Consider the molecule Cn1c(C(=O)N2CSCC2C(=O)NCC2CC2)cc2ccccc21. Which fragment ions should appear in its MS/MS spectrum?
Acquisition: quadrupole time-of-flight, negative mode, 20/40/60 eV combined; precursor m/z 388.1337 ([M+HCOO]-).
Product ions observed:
130.0648 22
156.0484 100
165.0647 8
165.0697 16
199.0850 9
199.0901 14
217.0461 5
281.1152 5
296.1415 24
342.1270 17
